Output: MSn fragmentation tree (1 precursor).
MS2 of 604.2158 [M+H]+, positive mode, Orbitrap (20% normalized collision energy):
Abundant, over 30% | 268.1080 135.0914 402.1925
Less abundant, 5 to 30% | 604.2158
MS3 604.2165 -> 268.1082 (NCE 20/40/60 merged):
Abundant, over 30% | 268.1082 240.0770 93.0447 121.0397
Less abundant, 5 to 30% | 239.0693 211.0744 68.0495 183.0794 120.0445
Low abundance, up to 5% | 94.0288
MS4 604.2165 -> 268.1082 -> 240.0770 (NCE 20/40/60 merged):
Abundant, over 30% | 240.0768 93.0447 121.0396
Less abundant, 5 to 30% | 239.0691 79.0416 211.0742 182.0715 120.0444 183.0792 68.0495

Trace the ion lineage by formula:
C32H29F3N5O4+ -(C17H15F3N2O2)-> C15H14N3O2+ -(C2H4)-> C13H10N3O2+
{"formula": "C32H28F3N5O4", "smiles": "CCOc1ccc(-n2c(C(C)N(Cc3cccnc3)C(=O)Cc3ccc(OC(F)(F)F)cc3)nc3ncccc3c2=O)cc1"}
